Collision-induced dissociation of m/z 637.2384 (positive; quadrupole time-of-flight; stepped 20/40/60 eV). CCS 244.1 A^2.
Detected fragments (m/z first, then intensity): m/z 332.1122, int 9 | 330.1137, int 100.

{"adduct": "[2M+Na]+", "neutral_mass": "307.1242", "formula": "C16H21NO3S", "precursor_ion": "C32H42N2NaO6S2+", "fragments": "330.1137 C16H21NNaO3S+", "rdbe": "7"}
